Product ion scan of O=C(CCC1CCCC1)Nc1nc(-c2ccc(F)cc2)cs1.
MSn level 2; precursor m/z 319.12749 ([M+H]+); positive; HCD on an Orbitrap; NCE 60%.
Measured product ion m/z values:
55.05415, 6; 79.05406, 14; 81.06969, 2; 107.08545, 3; 109.04471, 6
153.01678, 18; 168.02773, 8; 195.03862, 100
